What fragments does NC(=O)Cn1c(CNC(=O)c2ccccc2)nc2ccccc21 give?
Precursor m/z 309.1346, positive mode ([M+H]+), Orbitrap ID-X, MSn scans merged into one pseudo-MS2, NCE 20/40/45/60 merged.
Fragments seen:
large, > 30 %	51.0229 77.0384 [C6H5+] 95.0490 105.0332 [C7H5O+] 131.0602 [C8H7N2+] 309.1348 [C17H17N4O2+]
medium, 5–30 %	53.0385 104.0493 [C7H6N+] 105.0446 160.0868 [C9H10N3+] 188.0819 [C10H10N3O+]
small, ≤ 5 %	91.0415 [C6H5N+]
